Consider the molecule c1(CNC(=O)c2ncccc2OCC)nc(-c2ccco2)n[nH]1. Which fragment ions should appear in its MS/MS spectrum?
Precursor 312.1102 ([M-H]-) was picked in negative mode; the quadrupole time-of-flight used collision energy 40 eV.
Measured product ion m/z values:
S (>30%): [137.036]
M (5-30%): [94.029 119.026 122.023 134.036 161.048]
W (<5%): [163.062]
